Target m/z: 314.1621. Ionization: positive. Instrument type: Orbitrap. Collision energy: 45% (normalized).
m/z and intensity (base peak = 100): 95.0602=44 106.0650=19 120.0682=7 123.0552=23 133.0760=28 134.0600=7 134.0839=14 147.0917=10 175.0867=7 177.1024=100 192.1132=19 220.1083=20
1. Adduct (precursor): [M+H]+
2. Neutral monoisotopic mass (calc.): 313.1539
3. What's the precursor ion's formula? C16H20N5O2+
4. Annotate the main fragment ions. 220.1083 C11H14N3O2+, 177.1024 C10H13N2O+, 133.0760 C8H9N2+, 123.0552 C6H7N2O+, 95.0602 C5H7N2+
5. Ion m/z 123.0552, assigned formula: C6H7N2O+
6. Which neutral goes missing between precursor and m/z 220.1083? C5H6N2
7. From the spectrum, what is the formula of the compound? C16H19N5O2
8. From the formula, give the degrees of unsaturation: 10
9. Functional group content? amide, aniline nitrogen, pyridine, morpholine
10. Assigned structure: Cc1cc(C(=O)NCc2cccc(N3CCOCC3)n2)cnn1
